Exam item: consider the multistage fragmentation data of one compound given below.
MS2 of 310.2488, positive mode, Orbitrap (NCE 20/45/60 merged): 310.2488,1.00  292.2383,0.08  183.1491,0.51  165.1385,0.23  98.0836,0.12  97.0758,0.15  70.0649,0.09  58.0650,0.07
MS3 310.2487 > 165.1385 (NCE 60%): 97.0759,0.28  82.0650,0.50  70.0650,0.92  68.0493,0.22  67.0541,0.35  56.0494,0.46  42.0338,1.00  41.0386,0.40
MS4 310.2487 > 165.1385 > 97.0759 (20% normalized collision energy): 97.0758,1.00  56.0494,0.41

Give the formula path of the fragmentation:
C17H32N3O2+ -(C7H15NO2)-> C10H17N2+ -(C5H8)-> C5H9N2+
Question: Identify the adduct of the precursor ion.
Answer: [M+H]+
Question: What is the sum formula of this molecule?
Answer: C17H31N3O2
Question: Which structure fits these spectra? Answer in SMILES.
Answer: O=C(CN1CCN(CC(O)C2CC2)CC1)N1CCCCCC1
